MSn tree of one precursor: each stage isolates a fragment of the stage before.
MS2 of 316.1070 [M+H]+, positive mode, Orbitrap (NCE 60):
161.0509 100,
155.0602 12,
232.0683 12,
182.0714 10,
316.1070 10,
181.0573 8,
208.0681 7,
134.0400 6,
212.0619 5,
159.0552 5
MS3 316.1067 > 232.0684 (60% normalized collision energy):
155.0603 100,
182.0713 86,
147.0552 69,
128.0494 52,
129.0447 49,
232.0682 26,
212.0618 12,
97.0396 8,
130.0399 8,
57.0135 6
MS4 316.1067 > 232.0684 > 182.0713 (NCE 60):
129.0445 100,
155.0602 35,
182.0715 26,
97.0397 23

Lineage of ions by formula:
C14H14F4N3O+ -(C2H6F2O)-> C12H8F2N3+ -(CF2)-> C11H8N3+
Give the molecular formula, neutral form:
C14H13F4N3O
Translate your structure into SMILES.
FC(F)c1nc(N2CCOC(C(F)F)C2)c2ccccc2n1
